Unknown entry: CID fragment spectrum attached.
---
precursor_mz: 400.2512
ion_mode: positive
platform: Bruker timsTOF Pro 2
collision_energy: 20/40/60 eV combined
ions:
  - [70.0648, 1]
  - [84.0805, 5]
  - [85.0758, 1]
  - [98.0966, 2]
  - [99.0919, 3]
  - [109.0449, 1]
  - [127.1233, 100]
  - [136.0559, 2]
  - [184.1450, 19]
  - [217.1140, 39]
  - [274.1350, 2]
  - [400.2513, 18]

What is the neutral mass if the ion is [M+H]+? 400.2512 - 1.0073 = 399.2439 Da.
Q: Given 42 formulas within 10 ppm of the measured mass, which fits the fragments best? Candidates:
C16H38ClN5O2S +1.1 ppm, 84%
C22H30FN5O +1.2 ppm, 95%
C15H38N5O3PS +1.6 ppm, 73%
C14H37N7O2S2 -2.7 ppm, 83%
C17H33N7O2S +5.7 ppm, 94%
Highest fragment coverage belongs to C22H30FN5O, which deviates by +1.2 ppm and has RDBE 10.
Candidate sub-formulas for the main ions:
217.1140 C13H14FN2+, loss of C9H17N3O
184.1450 C9H18N3O+, loss of C13H13FN2
127.1233 C7H15N2+, loss of C15H16FN3O
84.0805 C5H10N+, loss of C17H21FN4O
Substructures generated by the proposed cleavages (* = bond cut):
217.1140 *C(c1nccn1-c1ccc(F)cc1)C(*)(C)C
184.1450 *CN(*)C(=O)C(C)(C)N1CCNCC1
127.1233 *C(C)(C)N1CCNCC1
84.0805 *C1N(*)CC1(C)C
These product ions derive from CC1(C)CN(C(=O)C(C)(C)N2CCNCC2)C1c1nccn1-c1ccc(F)cc1, molecular formula C22H30FN5O.
